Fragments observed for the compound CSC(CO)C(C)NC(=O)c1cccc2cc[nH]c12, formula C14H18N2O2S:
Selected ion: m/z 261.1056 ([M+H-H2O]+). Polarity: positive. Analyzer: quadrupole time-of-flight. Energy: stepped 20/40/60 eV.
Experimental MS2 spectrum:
|Ion m/z|Int. [%]|ion|
|---|---|---|
|89.0386|20||
|101.0421|3|C5H9S+|
|116.0497|80|C8H6N+|
|144.0450|100|C9H6NO+|
|170.0977|2||
|213.1022|5|C13H13N2O+|
|261.1061|11|C14H17N2OS+|
